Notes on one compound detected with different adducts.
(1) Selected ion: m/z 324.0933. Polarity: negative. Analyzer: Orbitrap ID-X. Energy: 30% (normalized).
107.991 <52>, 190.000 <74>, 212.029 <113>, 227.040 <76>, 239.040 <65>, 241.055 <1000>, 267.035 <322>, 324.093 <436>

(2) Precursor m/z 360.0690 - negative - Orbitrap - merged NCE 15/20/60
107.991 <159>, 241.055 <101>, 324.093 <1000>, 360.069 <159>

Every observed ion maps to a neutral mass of 325.1006 from 324.0933 as [M-H]-; 325.0996 from 360.0690 as [M+Cl]-.
formula	C16H15N5OS
fragments	from the [M+Cl]- precursor, 324.093 C16H14N5OS-; 241.055 C12H9N4S-
smiles	O=C(CNc1nc(-c2ccccn2)nc2sccc12)NC1CC1
